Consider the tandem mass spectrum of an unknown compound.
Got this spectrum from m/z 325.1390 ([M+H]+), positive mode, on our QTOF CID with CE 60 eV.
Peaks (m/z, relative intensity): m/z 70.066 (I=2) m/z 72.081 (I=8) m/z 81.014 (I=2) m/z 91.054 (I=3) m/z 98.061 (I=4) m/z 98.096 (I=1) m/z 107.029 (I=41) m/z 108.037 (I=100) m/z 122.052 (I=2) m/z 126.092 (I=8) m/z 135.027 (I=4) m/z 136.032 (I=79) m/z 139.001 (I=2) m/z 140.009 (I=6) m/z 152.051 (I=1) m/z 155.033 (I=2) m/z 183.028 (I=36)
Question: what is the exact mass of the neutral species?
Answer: 324.1308
Question: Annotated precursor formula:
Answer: C16H22FN2O2S+
Question: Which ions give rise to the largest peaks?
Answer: 183.028 C9H8FOS+, 140.009 C7H5FS+, 136.032 C8H5FO+, 126.092 C7H12NO+, 108.037 C7H5F+, 107.029 C7H4F+, 98.061 C5H8NO+, 72.081 C4H10N+
Question: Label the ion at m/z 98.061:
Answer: C5H8NO+
Question: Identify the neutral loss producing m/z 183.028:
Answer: C7H14N2O
Question: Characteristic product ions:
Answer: 91.054 = benzyl/tropylium
Question: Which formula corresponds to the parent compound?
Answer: C16H21FN2O2S
Question: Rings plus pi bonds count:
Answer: 7
Question: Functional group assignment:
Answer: amide, thioether, benzene ring, pyrrolidine, aryl fluoride
Question: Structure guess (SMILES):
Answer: CSCc1cc(C(=O)NCCC(=O)N2CCCC2)ccc1F
Question: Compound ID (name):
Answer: 4-fluoro-3-[(methylsulfanyl)methyl]-N-[3-oxo-3-(pyrrolidin-1-yl)propyl]benzamide
